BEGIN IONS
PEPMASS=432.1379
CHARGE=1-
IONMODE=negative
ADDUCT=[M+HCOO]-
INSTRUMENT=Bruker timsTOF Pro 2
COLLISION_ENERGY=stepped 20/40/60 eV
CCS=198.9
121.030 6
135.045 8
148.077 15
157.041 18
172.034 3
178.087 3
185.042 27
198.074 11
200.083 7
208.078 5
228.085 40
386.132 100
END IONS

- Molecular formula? C20H19F2N3O3
- Elucidated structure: N(Cc1cccc(C#N)c1)C(=O)N1CCOC(c2cccc(OC(F)F)c2)C1
